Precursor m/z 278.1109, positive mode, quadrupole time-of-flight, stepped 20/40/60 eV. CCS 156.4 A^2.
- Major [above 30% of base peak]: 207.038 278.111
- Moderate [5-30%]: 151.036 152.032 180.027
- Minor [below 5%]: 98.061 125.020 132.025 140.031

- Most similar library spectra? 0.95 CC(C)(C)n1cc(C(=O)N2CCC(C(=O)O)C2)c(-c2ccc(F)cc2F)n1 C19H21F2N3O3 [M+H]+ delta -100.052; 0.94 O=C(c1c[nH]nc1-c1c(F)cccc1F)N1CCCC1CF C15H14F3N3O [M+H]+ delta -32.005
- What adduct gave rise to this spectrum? [M+H]+
- Neutral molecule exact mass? 277.1027
- Suggest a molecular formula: C14H13F2N3O
- Assign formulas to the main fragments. 207.038 C10H5F2N2O+
- Identify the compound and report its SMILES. O=C(c1c[nH]nc1-c1c(F)cccc1F)N1CCCC1
